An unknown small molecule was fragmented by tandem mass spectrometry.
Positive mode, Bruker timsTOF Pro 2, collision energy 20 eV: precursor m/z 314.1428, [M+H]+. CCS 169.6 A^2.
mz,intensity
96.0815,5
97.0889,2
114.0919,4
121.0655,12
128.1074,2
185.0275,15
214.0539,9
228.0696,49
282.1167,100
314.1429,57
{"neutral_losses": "CH4O (methanol) to 282.1167", "formula": "C15H23NO4S", "smiles": "CCOc1cccc(S(=O)(=O)N2CCCC(COC)C2)c1"}
